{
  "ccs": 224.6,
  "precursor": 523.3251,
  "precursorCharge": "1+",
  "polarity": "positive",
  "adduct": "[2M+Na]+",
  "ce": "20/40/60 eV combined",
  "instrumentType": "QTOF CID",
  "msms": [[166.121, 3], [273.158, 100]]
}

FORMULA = C14H22N2O2
PRECURSOR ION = C28H44N4NaO4+
FRAGMENTS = 273.158 C14H22N2NaO2+
RDBE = 5
SMILES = COCC1CCCCN(C(=O)c2[nH]ccc2C)C1
NAME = 3-(methoxymethyl)-1-(3-methyl-1H-pyrrole-2-carbonyl)azepane
